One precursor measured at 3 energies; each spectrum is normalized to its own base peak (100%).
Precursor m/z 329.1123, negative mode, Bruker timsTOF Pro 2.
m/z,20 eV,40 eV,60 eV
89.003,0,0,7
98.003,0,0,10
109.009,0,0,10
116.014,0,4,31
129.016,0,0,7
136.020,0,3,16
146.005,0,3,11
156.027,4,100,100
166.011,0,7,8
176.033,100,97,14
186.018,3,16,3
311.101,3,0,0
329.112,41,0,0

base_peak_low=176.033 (C7H5F3NO-); base_peak_high=156.027 (C7H4F2NO-)
adduct	[M-H]-
formula	C15H17F3N2O3
smiles	c1(C(F)(F)F)ccc(O)c(NC(=O)C(C)NC(=O)C2CCC2)c1
